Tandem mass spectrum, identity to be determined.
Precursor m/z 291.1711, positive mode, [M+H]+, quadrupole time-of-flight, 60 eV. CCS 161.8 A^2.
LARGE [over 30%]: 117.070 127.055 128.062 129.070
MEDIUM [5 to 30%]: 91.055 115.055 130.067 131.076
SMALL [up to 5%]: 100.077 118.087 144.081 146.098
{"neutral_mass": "290.1630", "precursor_ion": "C16H23N2O3+", "fragments": "146.098 C10H12N+, 130.067 C9H8N+, 129.070 C10H9+, 128.062 C10H8+, 127.055 C10H7+, 117.070 C9H9+, 115.055 C9H7+, 91.055 C7H7+", "diagnostic_ions": "100.077 = methylene-morpholinium; 91.055 = benzyl/tropylium", "formula": "C16H22N2O3", "rdbe": "7", "groups": "amide, alcohol, secondary amine, benzene ring, morpholine", "smiles": "O=C(Cc1cccc2c1CCNC2)N1CCOC(CO)C1"}
